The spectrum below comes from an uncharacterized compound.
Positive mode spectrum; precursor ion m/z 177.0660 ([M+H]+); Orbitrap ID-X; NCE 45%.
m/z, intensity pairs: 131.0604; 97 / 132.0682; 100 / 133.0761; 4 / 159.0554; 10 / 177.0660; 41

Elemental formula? C9H8N2O2
Anyone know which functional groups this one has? carboxylic acid; pyridine
Candidate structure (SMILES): O=C(O)Cc1c[nH]c2cnccc12
